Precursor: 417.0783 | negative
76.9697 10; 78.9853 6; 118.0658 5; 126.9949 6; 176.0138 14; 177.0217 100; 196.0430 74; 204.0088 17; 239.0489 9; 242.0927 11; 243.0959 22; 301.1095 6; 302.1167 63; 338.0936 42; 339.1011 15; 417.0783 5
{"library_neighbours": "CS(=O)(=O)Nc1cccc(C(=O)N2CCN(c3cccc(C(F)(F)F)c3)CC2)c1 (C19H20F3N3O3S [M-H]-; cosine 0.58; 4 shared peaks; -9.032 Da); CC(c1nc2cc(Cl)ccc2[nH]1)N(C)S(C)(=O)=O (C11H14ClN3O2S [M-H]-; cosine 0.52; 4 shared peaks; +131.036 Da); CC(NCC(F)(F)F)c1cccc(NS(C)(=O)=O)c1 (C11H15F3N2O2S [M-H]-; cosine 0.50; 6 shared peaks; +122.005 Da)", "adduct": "[M-H]-", "neutral_mass": "418.0866", "formula": "C19H19ClN4O3S", "groups": "amide, aniline nitrogen, sulfonamide, benzene ring, pyrazole, aryl chloride", "smiles": "CC(NC(=O)c1cn[nH]c1-c1ccc(Cl)cc1)c1cccc(NS(C)(=O)=O)c1", "instrument": "Orbitrap ID-X", "collision_energy": "NCE 45%"}
